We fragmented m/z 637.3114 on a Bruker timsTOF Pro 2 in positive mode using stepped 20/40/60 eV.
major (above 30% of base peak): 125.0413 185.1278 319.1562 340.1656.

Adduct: [2M+H]+
Formula: C16H22N4OS
Rdbe: 8
Name: 1-[(5-ethylthiophen-2-yl)methyl]-4-(3-methyl-1H-pyrazole-5-carbonyl)piperazine
Smiles: C1CN(Cc2ccc(CC)s2)CCN1C(=O)c1cc(C)n[nH]1
